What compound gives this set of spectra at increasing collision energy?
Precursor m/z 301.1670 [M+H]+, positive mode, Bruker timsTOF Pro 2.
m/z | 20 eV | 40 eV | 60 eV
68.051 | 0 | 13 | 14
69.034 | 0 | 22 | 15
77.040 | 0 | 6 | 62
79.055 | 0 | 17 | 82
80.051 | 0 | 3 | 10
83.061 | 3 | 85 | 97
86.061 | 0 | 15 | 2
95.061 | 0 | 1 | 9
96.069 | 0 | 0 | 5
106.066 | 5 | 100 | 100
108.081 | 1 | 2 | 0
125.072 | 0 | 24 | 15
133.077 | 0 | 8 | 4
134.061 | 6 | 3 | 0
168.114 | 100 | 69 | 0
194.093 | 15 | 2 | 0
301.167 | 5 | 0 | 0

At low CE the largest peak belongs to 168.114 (C8H14N3O+); by high CE, 106.066 (C7H8N+) is largest.
FRAGMENTS: 194.093 C9H12N3O2+, 168.114 C8H14N3O+, 125.072 C6H9N2O+, 106.066 C7H8N+, 86.061 C4H8NO+, 83.061 C4H7N2+, 80.051 C5H6N+, 77.040 C6H5+
FORMULA: C16H20N4O2
SMILES: n1(C2C(O)CC2NC(=O)c2[nH]ccc2C2CC2)cc(C)cn1
NAME: 3-cyclopropyl-N-[(1S,2R,3R)-3-hydroxy-2-(4-methyl-1H-pyrazol-1-yl)cyclobutyl]-1H-pyrrole-2-carboxamide
